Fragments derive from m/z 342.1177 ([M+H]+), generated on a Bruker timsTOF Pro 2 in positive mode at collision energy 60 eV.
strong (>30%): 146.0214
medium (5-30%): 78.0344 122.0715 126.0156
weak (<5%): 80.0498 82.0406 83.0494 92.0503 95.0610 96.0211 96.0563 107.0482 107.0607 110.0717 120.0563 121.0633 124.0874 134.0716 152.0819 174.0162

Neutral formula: C14H14F3N5O2
Proposed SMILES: O=C(NCC1CCOC1c1ncn[nH]1)c1ncccc1C(F)(F)F
